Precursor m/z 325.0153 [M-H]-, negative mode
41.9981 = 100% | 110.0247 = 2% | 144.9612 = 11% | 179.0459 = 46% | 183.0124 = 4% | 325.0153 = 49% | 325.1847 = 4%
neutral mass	326.0225
formula	C14H12Cl2N2O3
diagnostic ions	41.9981 = cyanate
groups	amide; benzene ring; furan; aryl chloride
smiles	O=C(NCCNC(=O)c1ccc(Cl)cc1Cl)c1ccco1
instrument	Orbitrap ID-X
collision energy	stepped or merged NCE 20/30/60
